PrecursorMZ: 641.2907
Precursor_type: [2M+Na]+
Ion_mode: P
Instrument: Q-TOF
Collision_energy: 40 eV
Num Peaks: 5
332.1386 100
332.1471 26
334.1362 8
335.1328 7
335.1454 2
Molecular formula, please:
C15H23N3O2S
